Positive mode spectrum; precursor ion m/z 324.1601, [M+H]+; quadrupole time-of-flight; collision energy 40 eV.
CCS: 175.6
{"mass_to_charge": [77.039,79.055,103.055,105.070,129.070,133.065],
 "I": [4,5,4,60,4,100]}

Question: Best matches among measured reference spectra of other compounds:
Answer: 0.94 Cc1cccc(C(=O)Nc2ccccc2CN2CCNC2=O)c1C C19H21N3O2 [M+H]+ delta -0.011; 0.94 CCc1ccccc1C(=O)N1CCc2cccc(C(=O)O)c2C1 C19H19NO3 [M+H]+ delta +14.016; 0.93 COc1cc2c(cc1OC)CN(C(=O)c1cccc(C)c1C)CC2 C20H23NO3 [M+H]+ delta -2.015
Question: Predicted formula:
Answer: C20H21NO3
Question: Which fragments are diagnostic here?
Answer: 77.039 = phenyl
Question: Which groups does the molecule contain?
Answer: carboxylic acid, amide, benzene ring, pyrrolidine
Question: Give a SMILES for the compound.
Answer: Cc1cccc(C(=O)N2CC(C(=O)O)C(c3ccccc3)C2)c1C
